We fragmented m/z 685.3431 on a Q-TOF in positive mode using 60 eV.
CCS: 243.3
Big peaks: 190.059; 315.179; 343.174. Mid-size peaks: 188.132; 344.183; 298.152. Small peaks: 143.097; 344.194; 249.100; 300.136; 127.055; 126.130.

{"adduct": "[2M+H]+", "formula": "C16H21F3N4O", "fragments": "343.174 C16H22F3N4O+; 315.179 C15H22F3N4+; 298.152 C15H19F3N3+", "rdbe": "7", "smiles": "O=C1NCCN(c2ccc(C(F)(F)F)nn2)C1CC1CCCCC1"}
